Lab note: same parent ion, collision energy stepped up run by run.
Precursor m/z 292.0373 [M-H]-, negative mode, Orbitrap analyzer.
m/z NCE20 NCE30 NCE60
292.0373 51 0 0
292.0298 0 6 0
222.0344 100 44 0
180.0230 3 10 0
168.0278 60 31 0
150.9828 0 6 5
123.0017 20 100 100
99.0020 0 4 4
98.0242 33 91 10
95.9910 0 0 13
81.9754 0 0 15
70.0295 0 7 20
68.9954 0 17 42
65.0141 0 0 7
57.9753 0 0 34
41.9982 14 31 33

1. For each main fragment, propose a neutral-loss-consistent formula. 222.0344 C9H8N3O2S-; 168.0278 C5H5F3NO2-; 98.0242 C4H4NO2-; 70.0295 C3H4NO-; 68.9954 CF3-; 41.9982 CNO-
2. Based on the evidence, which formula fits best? C10H10F3N3O2S
3. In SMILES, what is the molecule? CC(O)(CNC(=O)c1csc2cncn12)C(F)(F)F
